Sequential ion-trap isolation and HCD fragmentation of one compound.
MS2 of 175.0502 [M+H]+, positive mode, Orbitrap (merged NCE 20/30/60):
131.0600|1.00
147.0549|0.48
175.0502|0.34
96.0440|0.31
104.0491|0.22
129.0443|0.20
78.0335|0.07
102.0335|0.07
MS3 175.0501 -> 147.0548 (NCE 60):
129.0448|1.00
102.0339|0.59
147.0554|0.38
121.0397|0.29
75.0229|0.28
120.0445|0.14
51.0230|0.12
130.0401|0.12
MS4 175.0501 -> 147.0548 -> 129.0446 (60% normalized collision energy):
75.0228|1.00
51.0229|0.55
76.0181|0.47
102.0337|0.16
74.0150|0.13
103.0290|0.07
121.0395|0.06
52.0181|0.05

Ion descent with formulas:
C9H7N2O2+ -(CO)-> C8H7N2O+ -(H2O)-> C8H5N2+
Q: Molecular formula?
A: C9H6N2O2
Q: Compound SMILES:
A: O=C(O)c1ccc2cnccc2n1
